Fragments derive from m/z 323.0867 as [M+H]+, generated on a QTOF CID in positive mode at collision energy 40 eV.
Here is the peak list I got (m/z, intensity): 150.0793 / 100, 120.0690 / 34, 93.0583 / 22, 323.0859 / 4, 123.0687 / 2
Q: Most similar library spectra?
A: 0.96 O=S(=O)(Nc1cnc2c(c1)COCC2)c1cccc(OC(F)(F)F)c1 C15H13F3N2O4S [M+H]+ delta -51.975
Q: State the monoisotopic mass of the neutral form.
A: 322.0787
Q: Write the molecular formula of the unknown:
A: C15H15FN2O3S
Q: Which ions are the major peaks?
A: 150.0793 C8H10N2O+
Q: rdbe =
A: 9
Q: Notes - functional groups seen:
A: sulfonamide, benzene ring, pyridine, aryl fluoride
Q: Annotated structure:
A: Cc1ccc(F)cc1S(=O)(=O)Nc1cnc2c(c1)COCC2
